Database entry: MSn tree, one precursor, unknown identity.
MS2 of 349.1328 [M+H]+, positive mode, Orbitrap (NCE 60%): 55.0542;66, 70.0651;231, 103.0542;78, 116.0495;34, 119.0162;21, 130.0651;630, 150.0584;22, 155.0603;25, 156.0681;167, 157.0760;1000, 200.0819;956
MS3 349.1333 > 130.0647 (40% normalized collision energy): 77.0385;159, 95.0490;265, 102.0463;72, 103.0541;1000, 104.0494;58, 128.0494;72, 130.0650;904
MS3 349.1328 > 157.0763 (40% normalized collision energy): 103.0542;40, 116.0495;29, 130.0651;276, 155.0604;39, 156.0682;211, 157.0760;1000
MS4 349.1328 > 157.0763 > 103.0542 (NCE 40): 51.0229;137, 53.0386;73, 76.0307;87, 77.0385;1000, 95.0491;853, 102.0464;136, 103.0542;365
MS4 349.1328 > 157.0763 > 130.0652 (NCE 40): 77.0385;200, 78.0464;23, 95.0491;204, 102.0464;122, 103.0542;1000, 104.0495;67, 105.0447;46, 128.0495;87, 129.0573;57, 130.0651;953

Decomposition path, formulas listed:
C16H21N4O3S+ -(C6H12N2O3S)-> C10H9N2+ -(C2H2N2)-> C8H7+
C16H21N4O3S+ -(C6H12N2O3S)-> C10H9N2+ -(CHN)-> C9H8N+
{"formula": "C16H20N4O3S", "smiles": "CN(C(=O)NCc1ccccc1-n1ccnc1)C1CCS(=O)(=O)C1"}
